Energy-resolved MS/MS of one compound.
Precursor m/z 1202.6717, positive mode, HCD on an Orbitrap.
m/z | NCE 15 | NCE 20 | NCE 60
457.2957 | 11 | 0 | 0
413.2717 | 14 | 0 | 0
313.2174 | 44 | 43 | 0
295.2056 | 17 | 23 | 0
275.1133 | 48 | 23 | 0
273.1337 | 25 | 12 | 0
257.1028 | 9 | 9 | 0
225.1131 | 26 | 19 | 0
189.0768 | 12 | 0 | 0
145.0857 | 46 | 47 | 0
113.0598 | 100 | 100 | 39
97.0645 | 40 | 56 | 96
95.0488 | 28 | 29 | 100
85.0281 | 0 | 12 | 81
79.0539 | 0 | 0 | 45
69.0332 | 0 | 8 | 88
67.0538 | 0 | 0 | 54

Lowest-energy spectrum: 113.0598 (C6H9O2+) on top. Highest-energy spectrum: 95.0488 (C6H7O+) on top.
1. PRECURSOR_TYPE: [M+NH4]+
2. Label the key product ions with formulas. 457.2957 C28H41O5+; 313.2174 C21H29O2+; 275.1133 C12H19O7+; 273.1337 C13H21O6+; 189.0768 C8H13O5+; 113.0598 C6H9O2+; 97.0645 C6H9O+; 95.0488 C6H7O+
3. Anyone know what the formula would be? C60H96O23
4. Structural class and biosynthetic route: Terpenoids; Steroids; Pregnane steroids
5. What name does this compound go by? Hoodigoside G
6. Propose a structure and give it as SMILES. CC=C(C)C(=O)OC1CC2C(CC=C3CC(OC4CC(OC)C(OC5CC(OC)C(OC6OC(C)C(OC7CC(OC)C(OC8OC(CO)C(O)C(O)C8O)C(C)O7)C(OC)C6O)C(C)O5)C(C)O4)CCC32C)C2(O)CCC(C(C)=O)C12C
7. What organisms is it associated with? Hoodia gordonii
